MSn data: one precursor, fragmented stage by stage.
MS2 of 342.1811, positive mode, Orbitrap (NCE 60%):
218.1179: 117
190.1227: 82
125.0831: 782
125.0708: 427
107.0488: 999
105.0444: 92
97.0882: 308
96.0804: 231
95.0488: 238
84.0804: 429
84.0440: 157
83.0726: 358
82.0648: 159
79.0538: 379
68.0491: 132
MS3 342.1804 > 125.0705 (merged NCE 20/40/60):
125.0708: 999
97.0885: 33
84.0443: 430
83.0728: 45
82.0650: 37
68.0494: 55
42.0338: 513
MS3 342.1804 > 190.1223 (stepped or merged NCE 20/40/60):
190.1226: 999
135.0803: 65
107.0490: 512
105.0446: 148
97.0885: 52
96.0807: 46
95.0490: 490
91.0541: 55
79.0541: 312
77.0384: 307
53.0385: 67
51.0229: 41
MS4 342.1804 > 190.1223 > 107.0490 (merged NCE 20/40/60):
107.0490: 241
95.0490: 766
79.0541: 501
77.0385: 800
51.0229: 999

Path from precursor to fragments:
C19H24N3O3+ -(C13H15NO2)-> C6H9N2O+
C19H24N3O3+ -(C7H8N2O2)-> C12H16NO+ -(C5H9N)-> C7H7O+
- By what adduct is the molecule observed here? [M+H]+
- Which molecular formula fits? C19H23N3O3
- SMILES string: Cc1cc(OC2CCCN(C(=O)COc3ccccc3)C2)nc(C)n1
